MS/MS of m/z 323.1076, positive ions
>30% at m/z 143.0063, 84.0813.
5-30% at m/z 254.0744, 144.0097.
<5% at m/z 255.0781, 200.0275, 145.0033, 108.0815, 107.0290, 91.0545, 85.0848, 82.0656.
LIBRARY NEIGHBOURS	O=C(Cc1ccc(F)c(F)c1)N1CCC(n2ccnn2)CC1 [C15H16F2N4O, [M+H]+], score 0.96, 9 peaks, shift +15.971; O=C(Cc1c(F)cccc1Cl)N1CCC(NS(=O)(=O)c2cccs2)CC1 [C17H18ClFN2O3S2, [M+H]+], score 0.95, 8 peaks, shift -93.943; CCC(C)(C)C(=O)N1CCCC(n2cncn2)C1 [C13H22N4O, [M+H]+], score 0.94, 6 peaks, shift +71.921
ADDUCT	[M+H]+
FORMULA	C15H16ClFN4O
FRAGMENTS	254.0744 C13H14ClFNO+; 200.0275 C9H8ClFNO+; 143.0063 C7H5ClF+; 84.0813 C5H10N+
DIAGNOSTIC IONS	84.0813 = tetrahydropyridinium (piperidine type)
SMILES	O=C(Cc1ccc(F)cc1Cl)N1CCC(n2ccnn2)CC1
INSTRUMENT	Bruker timsTOF Pro 2
COLLISION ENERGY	40 eV
CCS	169.5
